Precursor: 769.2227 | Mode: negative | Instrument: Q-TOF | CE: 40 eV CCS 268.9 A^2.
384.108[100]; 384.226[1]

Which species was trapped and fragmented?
[2M-H]-
Formula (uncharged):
C19H14F3N5O
Unsaturation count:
14
